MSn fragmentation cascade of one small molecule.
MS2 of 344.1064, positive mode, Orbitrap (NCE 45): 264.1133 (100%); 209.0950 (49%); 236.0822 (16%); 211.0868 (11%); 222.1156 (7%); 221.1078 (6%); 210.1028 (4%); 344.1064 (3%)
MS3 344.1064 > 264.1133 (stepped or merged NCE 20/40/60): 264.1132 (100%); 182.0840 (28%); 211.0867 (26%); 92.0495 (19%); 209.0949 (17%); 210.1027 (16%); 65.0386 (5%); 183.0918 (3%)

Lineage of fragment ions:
C17H18N3O3S+ -(CH4O2S)-> C16H14N3O+
{"adduct": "[M+H]+", "formula": "C17H17N3O3S", "smiles": "c12ccccc1n(-c1ccc(NC(=O)CCS(C)(=O)=O)cc1)cn2"}
